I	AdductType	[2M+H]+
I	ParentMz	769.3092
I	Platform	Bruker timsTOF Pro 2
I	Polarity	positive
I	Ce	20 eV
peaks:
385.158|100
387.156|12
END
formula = C21H24N2O3S
precursor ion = C42H49N4O6S2+
fragments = 385.158 C21H25N2O3S+
rdbe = 11
